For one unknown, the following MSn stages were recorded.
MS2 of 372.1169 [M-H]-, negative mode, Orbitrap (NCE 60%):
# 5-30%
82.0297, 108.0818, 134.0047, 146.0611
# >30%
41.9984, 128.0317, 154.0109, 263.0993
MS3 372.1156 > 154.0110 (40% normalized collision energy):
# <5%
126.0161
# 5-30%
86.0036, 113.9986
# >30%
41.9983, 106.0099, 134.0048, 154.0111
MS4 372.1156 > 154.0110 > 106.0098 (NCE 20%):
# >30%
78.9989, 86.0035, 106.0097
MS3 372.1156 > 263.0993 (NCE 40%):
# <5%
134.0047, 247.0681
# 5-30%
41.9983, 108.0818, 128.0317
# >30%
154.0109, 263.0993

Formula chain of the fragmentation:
C19H16F2N3O3- -(C12H14N2O2)-> C7H2F2NO- -(CHFO)-> C6HFN-
1. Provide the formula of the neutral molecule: C19H17F2N3O3
2. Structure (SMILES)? C#CCNC(=O)C(=O)c1c(C)c(C(=O)Nc2ccc(F)c(F)c2)n(C)c1C
3. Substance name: GLP-26
